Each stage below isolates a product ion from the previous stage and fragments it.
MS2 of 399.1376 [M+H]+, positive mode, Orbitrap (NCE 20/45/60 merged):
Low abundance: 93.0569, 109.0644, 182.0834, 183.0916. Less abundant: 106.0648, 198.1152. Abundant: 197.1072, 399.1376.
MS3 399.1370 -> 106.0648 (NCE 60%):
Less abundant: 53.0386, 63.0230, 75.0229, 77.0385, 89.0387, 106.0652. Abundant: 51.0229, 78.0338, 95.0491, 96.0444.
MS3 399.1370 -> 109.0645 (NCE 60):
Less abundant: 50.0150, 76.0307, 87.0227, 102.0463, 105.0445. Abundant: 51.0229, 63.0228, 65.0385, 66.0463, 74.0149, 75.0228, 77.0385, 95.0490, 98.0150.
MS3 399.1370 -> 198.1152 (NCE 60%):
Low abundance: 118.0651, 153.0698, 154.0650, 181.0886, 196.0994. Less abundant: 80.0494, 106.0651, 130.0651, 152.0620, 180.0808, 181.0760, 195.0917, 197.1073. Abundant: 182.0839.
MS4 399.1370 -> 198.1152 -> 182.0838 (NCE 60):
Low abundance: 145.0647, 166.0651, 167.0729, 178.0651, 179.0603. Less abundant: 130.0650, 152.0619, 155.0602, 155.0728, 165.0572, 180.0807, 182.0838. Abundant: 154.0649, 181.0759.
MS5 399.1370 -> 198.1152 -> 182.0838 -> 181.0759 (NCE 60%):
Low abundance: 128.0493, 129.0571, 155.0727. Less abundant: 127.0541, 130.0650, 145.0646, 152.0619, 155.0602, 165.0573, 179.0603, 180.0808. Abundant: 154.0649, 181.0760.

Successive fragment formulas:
C21H23N2O4S+ -(C14H15NO4S)-> C7H8N+
C21H23N2O4S+ -(C14H14N2O3S)-> C7H9O+
{"formula": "C21H22N2O4S", "smiles": "COc1ccc(OC)c(S(=O)(=O)Nc2cccc(CCc3ccccn3)c2)c1", "name": "2,5-dimethoxy-N-[3-(2-pyridin-2-ylethyl)phenyl]benzenesulfonamide"}
